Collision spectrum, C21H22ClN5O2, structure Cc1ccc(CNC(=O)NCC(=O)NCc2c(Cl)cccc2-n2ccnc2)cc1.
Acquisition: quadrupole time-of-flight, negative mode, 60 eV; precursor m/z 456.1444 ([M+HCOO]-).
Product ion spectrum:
67.028 | 63
121.031 | 30
143.033 | 32
147.031 | 26
148.040 | 30
177.021 | 43
203.081 | 100 (C11H11N2O2-)
322.070 | 78
